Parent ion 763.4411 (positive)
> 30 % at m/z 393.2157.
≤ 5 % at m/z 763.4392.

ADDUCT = [2M+Na]+
FORMULA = C22H30N2O3
FRAGMENTS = 393.2157 C22H30N2NaO3+
RDBE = 9
INSTRUMENT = Bruker timsTOF Pro 2
COLLISION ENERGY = 20/40/60 eV combined
CCS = 273.3
